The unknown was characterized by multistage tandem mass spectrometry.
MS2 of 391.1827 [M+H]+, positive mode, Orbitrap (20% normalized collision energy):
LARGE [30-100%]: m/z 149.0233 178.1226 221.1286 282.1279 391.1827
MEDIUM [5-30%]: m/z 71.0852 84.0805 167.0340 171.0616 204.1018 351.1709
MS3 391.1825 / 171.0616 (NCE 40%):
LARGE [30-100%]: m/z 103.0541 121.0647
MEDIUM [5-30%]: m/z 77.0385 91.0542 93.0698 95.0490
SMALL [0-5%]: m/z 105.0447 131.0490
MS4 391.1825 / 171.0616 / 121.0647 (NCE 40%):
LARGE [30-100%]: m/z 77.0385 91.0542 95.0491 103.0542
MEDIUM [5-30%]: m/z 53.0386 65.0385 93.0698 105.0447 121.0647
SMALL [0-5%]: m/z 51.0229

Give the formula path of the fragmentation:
C21H25F2N2O3+, minus C12H16N2O2 gives C9H9F2O+, minus CF2 gives C8H9O+
1. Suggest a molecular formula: C21H24F2N2O3
2. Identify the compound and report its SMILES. CC(NC(=O)N1CCC(c2ccc(O)cc2)CC1)c1cccc(OC(F)F)c1
